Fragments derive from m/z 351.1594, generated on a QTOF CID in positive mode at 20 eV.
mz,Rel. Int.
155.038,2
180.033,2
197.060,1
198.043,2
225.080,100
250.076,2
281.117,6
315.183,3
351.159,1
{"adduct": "[M+H]+", "neutral_mass": "350.1510", "candidate_formulas": "C14H23F5O4 (+1.4 ppm), C17H23ClN4O2 (+3.3 ppm), C20H19FN4O (-6.2 ppm), C18H18N6O2 (+8.6 ppm), C10H19F5N6O2 (+9.0 ppm); 67 CHNOPSFCl formulas within 10 ppm", "formula": "C17H23ClN4O2", "fragments": "281.117 C13H18ClN4O+; 225.080 C11H14ClN2O+", "groups": "amide; aniline nitrogen; benzene ring; aryl chloride", "smiles": "CC(C)(C)c1nc(CNc2cc(NC(=O)CCC)ccc2Cl)no1", "name": "N-(3-{[(5-tert-butyl-1,2,4-oxadiazol-3-yl)methyl]amino}-4-chlorophenyl)butanamide"}
